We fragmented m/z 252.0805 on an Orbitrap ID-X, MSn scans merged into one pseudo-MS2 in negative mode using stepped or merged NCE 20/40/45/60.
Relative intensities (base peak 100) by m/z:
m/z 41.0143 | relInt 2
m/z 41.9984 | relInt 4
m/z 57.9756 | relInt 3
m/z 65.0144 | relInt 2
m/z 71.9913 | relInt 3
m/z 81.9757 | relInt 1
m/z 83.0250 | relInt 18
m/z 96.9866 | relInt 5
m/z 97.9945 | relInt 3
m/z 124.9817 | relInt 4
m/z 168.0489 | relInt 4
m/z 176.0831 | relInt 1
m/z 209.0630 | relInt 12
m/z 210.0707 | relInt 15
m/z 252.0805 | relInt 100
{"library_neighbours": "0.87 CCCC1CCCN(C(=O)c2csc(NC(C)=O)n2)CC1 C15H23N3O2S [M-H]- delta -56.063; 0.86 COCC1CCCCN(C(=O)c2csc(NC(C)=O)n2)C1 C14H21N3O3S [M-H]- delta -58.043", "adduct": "[M-H]-", "formula": "C11H15N3O2S", "fragments": "210.0707 C9H12N3OS-, 96.9866 C3HN2S-, 41.9984 CNO-", "neutral_losses": "C2H2O (ketene) to 210.0707", "diagnostic_ions": "41.9984 = cyanate", "smiles": "CC(=O)Nc1nc(C(=O)N2CCCCC2)cs1"}
